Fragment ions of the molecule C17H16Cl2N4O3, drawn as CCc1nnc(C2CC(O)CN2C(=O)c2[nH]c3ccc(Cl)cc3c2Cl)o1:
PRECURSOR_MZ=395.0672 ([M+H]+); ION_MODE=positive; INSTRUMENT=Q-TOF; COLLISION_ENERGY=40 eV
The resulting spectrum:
INTENSE (over 30%) | 211.967
MODERATE (5 to 30%) | 68.050 86.061 183.972
FAINT (up to 5%) | 97.040 99.056 156.962 182.093
